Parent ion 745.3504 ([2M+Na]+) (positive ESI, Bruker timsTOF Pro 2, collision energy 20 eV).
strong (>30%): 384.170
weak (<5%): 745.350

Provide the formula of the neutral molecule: C19H24FN3O3
Product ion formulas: 384.170 C19H24FN3NaO3+
What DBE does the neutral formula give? 9
